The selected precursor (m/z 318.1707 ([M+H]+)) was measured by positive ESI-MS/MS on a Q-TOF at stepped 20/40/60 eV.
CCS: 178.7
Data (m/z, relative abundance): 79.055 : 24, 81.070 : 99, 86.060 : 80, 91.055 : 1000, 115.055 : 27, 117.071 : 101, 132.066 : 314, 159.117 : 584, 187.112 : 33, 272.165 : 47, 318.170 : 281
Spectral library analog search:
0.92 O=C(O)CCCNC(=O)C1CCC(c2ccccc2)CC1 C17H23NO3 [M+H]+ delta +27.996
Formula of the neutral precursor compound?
C18H23NO4
What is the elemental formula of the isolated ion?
C18H24NO4+
Fragment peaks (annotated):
159.117 C12H15+, 132.066 C5H10NO3+, 91.055 C7H7+
Assign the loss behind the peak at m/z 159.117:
C6H9NO4
Tentative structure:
O=C(O)C1CN(C(=O)C2CCC(c3ccccc3)CC2)CCO1
